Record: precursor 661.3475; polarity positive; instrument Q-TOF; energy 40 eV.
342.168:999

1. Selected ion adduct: [2M+Na]+
2. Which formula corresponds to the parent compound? C18H25NO4
3. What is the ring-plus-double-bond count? 7
